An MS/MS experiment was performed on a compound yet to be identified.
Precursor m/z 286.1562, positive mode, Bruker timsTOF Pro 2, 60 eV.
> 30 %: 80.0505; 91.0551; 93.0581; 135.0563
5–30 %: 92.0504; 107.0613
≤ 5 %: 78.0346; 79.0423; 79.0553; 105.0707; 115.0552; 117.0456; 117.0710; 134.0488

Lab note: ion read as [M+H]+, so M = 286.1562 - 1.0073 = 285.1489 Da.
Accurate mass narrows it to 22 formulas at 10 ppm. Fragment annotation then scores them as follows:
C13H20FN3O3 +0.2 ppm, 98%
C16H19N3O2 +4.2 ppm, 100%
C9H16FN9O +9.6 ppm, 100%
Rather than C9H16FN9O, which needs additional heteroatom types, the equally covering C16H19N3O2 is selected (+4.2 ppm, RDBE 9).
Working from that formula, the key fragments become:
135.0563 C7H7N2O+, loss of C9H13NO
107.0613 C6H7N2+, loss of C10H13NO2
93.0581 C6H7N+, loss of C10H13N2O2
91.0551 C7H7+, loss of C9H13N3O2; benzyl/tropylium
80.0505 C5H6N+, loss of C11H14N2O2
Fragment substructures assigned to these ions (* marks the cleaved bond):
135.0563 *C(=O)NCc1ccncc1
107.0613 *NCc1ccncc1
93.0581 *Cc1ccncc1
91.0551 *Cc1ccccc1
Taken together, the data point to O=C(NCc1ccncc1)NC(CO)Cc1ccccc1 (C16H19N3O2).
